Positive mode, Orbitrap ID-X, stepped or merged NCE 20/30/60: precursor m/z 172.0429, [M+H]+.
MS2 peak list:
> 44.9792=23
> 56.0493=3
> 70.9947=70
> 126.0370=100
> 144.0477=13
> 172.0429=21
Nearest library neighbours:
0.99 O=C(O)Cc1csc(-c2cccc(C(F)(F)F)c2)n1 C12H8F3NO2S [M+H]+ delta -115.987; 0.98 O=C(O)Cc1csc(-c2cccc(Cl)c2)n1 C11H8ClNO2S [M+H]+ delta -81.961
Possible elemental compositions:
C5H3F2N5 (-0.2 ppm), C7H9NO2S (+1.3 ppm)
State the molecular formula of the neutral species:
C7H9NO2S
Key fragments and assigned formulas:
144.0477 C6H10NOS+; 126.0370 C6H8NS+
Translate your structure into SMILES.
CCc1nc(CC(=O)O)cs1
Best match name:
2-(2-ethyl-1,3-thiazol-4-yl)acetic acid
